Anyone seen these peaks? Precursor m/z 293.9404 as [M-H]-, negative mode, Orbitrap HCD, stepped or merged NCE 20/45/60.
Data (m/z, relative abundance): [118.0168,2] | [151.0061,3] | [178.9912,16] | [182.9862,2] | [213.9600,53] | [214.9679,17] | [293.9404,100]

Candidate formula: C7H6ClN3O4S2
Name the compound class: Benzothiadiazines
What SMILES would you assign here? NS(=O)(=O)c1cc2c(cc1Cl)NC=NS2(=O)=O
Name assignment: chlorothiazide
